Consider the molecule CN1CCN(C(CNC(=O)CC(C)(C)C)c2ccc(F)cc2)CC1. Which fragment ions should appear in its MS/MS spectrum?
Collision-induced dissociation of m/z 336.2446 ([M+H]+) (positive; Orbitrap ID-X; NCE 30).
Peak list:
- Dominant (30-100%): 101.1068 138.0709 236.1445
- Intermediate (5-30%): 57.0696 99.0799
- Minor (0-5%): 71.0850 336.2451
